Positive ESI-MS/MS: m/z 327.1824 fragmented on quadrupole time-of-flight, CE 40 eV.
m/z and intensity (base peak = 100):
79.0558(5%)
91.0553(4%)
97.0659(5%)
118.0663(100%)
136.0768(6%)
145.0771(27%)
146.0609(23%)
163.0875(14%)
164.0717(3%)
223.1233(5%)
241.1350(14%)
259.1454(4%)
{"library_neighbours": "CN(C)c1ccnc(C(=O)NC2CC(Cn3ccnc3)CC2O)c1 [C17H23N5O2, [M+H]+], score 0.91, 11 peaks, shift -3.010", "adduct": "[M+H]+", "neutral_mass": "326.1743", "formula": "C18H22N4O2", "precursor_ion": "C18H23N4O2+", "fragments": "241.1350 C15H17N2O+; 163.0875 C9H11N2O+; 146.0609 C9H8NO+; 145.0771 C9H9N2+; 118.0663 C8H8N+", "smiles": "O=C(NC1CC(Cn2ccnc2)CC1O)c1cc(C2CC2)ccn1"}
